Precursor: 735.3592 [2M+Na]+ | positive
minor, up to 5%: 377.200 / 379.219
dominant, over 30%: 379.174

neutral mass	356.1848
formula	C19H24N4O3
precursor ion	C38H48N8NaO6+
instrument	Bruker timsTOF Pro 2
collision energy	40 eV
ccs	264.5
